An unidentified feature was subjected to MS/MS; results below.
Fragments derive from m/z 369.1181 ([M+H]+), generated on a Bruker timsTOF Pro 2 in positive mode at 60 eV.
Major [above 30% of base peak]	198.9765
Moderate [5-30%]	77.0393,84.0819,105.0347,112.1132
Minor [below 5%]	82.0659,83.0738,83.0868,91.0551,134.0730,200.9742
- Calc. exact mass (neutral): 368.1099
- Annotate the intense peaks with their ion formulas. 198.9765 C8H8BrO+, 112.1132 C7H14N+, 105.0347 C7H5O+, 84.0819 C5H10N+, 77.0393 C6H5+
- m/z 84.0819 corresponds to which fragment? C5H10N+
- Which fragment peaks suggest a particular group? 84.0819 = tetrahydropyridinium (piperidine type), 77.0393 = phenyl
- State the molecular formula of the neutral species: C17H25BrN2O2
- Functional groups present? amide, methoxy, primary amine, benzene ring, piperidine, aryl bromide
- Give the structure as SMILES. C1CC(C(C)N)CN(C(=O)CCc2ccc(OC)c(Br)c2)C1
